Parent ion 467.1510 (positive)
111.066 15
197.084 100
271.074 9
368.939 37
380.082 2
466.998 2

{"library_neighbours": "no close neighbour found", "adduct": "[M+H]+", "formula": "C21H27ClN4O4S", "fragments": "197.084 C10H14ClN2+", "instrument": "Orbitrap ID-X", "collision_energy": "NCE 20%"}
